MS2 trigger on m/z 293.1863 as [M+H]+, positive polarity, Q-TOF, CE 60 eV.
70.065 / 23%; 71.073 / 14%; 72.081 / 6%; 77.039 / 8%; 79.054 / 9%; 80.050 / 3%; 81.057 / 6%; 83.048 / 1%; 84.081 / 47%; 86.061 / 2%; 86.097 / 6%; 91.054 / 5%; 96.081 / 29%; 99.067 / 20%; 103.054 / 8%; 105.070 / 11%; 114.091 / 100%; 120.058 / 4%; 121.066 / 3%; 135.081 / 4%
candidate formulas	C16H24N2O3 (+1.1 ppm), C14H29O4P (-4.5 ppm), C10H25N6O2P (+4.7 ppm), C9H21FN8O2 (+6.4 ppm), C16H27ClF2 (+7.1 ppm); 13 CHNOPSFCl formulas within 10 ppm
formula	C16H24N2O3
smiles	c1(OC)ccc(CCNC(=O)CN2CCOC(C)C2)cc1
